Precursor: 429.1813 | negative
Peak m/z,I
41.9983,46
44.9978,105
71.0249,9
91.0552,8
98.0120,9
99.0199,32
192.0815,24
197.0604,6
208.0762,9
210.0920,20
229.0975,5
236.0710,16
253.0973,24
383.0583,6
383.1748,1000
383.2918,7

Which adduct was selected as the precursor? [M+HCOO]-. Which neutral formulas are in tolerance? C25H24N2O2 (-1.8 ppm), C10H28N10O2S2 (-1.9 ppm), C19H29ClF4O (-3.1 ppm), C12H23F3N8O3 (-3.7 ppm); 43 CHNOPSFCl formulas within 5 ppm. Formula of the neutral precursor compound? C25H24N2O2. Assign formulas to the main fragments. 383.1748 C25H23N2O2-; 99.0199 C3H3N2O2-; 41.9983 CNO-. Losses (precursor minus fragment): CH2O2 (formic acid from the adduct) to 383.1748. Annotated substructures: amide, benzene ring. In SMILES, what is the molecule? O=C(CNC(=O)c1ccc(-c2ccccc2)cc1)NC1CCCc2ccccc21. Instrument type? Orbitrap ID-X. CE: merged NCE 15/20/60.
